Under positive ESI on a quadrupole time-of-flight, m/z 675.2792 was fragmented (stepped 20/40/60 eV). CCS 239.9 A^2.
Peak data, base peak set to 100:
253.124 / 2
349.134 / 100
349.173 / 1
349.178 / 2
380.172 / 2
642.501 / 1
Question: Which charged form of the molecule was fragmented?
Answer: [2M+Na]+
Question: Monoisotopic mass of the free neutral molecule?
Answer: 326.1442
Question: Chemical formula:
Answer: C16H20F2N2O3
